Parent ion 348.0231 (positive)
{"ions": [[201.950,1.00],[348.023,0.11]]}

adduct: [M+H]+
formula: C16H14BrNO3
smiles: Cc1ccc(C(=O)C(C)OC(=O)c2ccc(Br)cn2)cc1
instrument: Orbitrap ID-X
collision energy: 30% (normalized)
